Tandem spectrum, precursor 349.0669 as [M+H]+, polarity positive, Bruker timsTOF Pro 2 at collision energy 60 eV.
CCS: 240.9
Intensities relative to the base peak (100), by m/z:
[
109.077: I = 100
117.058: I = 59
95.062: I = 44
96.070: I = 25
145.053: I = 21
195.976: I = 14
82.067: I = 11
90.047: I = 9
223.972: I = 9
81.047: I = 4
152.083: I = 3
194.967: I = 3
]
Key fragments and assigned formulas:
195.976 C8H7BrN+, 117.058 C8H7N+, 109.077 C6H9N2+, 96.070 C5H8N2+, 95.062 C5H7N2+
Elemental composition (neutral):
C15H17BrN4O
What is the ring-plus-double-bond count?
9
Elucidated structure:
Cn1cncc1CCNC(=O)c1cc(Br)cnc1C1CC1
